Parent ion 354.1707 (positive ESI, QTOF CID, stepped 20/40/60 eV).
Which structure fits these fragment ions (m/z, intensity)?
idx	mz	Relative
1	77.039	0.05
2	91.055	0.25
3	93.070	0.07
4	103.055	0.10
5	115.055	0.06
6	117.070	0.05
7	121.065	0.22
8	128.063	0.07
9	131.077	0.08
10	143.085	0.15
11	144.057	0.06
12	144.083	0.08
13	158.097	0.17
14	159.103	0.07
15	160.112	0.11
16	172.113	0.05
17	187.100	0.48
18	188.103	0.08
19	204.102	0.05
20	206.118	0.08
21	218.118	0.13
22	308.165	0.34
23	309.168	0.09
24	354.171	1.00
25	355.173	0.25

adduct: [M+H]+
formula: C21H23NO4
fragments: 308.165 C20H22NO2+, 187.100 C12H13NO+, 158.097 C11H12N+, 121.065 C8H9O+, 91.055 C7H7+
smiles: c1ccc(C2(C(=O)O)CCN(C(=O)COc3ccc(C)cc3)CC2)cc1
name: 1-[2-(4-methylphenoxy)acetyl]-4-phenylpiperidine-4-carboxylic acid
